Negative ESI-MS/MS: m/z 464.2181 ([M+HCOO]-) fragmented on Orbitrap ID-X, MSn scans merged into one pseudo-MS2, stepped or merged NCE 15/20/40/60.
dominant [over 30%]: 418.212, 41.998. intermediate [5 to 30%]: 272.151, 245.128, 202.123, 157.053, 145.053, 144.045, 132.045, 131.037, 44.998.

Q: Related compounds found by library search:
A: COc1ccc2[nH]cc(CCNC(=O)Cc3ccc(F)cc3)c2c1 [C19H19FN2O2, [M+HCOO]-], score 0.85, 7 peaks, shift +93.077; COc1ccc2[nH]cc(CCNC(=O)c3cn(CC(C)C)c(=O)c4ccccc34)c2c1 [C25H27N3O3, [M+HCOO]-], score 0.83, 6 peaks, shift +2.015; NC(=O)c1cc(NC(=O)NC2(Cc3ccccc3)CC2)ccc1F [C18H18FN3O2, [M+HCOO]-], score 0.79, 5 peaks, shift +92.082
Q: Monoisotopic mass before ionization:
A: 419.2209
Q: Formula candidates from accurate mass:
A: C20H38ClN3S2 (+0.8 ppm), C12H34ClN9O3S (+1.2 ppm), C25H29N3O3 (-2.4 ppm); 42 CHNOPSFCl formulas within 5 ppm
Q: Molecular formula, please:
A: C25H29N3O3
Q: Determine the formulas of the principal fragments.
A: 418.212 C25H28N3O3-; 245.128 C14H17N2O2-; 157.053 C10H7NO-; 132.045 C8H6NO-; 41.998 CNO-
Q: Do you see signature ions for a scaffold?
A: 41.998 = cyanate
Q: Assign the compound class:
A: Carboxylic acids and derivatives
Q: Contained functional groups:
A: amide; lactam; methoxy; benzene ring; indole
Q: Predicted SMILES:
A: COc1ccc2[nH]cc(CCNC(=O)C(CC(C)C)N3Cc4ccccc4C3=O)c2c1
Q: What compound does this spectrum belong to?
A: EiM08-27871
